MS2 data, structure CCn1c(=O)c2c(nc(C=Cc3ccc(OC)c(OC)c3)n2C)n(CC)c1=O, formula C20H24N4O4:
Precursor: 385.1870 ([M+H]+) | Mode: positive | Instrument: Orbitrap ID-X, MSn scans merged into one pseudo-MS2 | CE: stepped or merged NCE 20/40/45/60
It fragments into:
m/z 56.0494 | rel 0.06 / m/z 69.0446 | rel 0.16 / m/z 97.0759 | rel 0.33 / m/z 175.0755 | rel 0.07 / m/z 190.0862 | rel 0.17 / m/z 242.0923 | rel 0.05 / m/z 270.0872 | rel 0.11 / m/z 270.1235 | rel 0.11 / m/z 286.1184 | rel 0.11 / m/z 286.1550 | rel 0.06 / m/z 298.1187 | rel 0.09 / m/z 314.1498 | rel 0.28 / m/z 329.1246 | rel 0.06 / m/z 357.1554 | rel 0.14 / m/z 369.1555 | rel 0.07 / m/z 385.1866 | rel 1.00
